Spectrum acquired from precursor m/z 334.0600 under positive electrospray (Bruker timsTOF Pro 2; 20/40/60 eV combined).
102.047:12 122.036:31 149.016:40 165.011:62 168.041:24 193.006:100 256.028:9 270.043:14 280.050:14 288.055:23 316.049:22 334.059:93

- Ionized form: [M+H]+
- Identify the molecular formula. C15H12ClN3O4
- Formula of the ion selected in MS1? C15H13ClN3O4+
- Key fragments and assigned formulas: 288.055 C14H11ClN3O2+, 193.006 C10H6ClO2+, 168.041 C6H6N3O3+, 165.011 C9H6ClO+, 149.016 C9H6Cl+
- Anyone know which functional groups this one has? carboxylic acid, amide, benzene ring, pyrazole, aryl chloride
- Best-matching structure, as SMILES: O=C(O)Cn1ccc(NC(=O)C2=Cc3cc(Cl)ccc3OC2)n1
